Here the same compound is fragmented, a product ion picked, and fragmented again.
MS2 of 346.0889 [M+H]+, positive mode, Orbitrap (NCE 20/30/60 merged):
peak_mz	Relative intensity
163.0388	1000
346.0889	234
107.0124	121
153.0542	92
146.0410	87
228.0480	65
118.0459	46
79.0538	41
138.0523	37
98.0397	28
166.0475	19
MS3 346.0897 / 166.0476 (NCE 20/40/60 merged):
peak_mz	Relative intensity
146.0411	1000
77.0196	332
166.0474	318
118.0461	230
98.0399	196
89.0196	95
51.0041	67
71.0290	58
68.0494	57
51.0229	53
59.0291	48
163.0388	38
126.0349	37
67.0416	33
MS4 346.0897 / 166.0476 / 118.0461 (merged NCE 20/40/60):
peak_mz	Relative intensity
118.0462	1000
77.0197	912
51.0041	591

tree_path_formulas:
C15H15F3NO5+, minus C9H8O4 gives C6H7F3NO+, minus CHFO gives C5H6F2N+
Q: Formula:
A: C15H14F3NO5
Q: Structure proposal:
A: O=C(c1ccc2c(c1)OCCO2)N1CCC(C(=O)O)(C(F)(F)F)C1
Q: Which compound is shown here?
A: 1-(2,3-dihydro-1,4-benzodioxine-6-carbonyl)-3-(trifluoromethyl)pyrrolidine-3-carboxylic acid
